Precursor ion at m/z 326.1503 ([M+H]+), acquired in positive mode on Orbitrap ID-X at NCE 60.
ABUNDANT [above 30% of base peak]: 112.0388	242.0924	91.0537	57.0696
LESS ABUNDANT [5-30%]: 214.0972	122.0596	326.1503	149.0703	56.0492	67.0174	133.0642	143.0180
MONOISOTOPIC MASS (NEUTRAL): 325.1426
Which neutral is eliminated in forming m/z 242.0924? C5H8O
What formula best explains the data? C18H19N3O3
What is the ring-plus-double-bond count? 11
Groups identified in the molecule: amide; phenol; benzene ring; pyridine
Connectivity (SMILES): c1(-c2cc(NC(=O)CC(C)C)cc(C)c2O)nc2ncccc2o1
